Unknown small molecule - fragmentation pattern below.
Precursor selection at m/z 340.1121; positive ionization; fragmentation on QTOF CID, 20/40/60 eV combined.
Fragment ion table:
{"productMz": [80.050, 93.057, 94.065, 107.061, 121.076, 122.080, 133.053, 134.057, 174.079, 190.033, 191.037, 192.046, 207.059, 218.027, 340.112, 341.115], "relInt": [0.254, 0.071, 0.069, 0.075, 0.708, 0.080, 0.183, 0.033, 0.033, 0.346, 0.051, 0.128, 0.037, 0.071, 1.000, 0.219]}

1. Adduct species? [M+H]+
2. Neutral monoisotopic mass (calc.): 339.1041
3. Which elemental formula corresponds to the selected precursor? C18H18N3O2S+
4. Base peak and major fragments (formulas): 190.033 C10H8NOS+; 121.076 C7H9N2+; 80.050 C5H6N+
5. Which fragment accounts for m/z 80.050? C5H6N+
6. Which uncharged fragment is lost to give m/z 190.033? C8H10N2O
7. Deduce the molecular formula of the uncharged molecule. C18H17N3O2S
8. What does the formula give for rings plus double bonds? 12
9. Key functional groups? amide, methoxy, benzene ring, pyridine, thiazole
10. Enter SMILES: COc1ccc(-c2ncc(C(=O)N(C)Cc3ccncc3)s2)cc1
